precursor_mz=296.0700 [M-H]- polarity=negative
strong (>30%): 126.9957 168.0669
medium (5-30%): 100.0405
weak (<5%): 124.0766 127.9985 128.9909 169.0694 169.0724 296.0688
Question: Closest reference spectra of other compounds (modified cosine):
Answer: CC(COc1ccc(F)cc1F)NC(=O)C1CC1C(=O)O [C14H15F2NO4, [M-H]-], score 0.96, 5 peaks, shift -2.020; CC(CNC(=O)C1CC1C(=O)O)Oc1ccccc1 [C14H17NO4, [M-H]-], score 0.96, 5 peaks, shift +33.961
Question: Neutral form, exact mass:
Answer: 297.0768
Question: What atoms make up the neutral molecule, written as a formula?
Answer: C14H16ClNO4
Question: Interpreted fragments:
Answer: 168.0669 C8H10NO3-, 126.9957 C6H4ClO-, 124.0766 C7H10NO-, 100.0405 C4H6NO2-
Question: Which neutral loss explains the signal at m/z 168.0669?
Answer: C6H5ClO
Question: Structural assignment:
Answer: O=C(CCCOc1ccccc1Cl)NC1(C(=O)O)CC1
Question: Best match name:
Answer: 1-[4-(2-chlorophenoxy)butanamido]cyclopropane-1-carboxylic acid
Question: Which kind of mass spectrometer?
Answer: Bruker timsTOF Pro 2
Question: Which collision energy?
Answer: 20 eV
Question: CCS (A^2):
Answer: 171.0
